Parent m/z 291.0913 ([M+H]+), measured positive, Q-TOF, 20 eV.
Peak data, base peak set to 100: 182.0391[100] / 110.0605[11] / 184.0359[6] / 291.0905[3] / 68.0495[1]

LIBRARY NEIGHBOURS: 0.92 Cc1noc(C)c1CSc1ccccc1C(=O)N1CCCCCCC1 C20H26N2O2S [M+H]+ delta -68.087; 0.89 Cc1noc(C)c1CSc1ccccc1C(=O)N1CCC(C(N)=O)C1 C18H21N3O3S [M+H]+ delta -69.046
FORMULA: C13H14N4O2S
PRECURSOR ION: C13H15N4O2S+
SMILES: Cc1noc(C)c1CSc1nnc(-c2ccco2)n1C
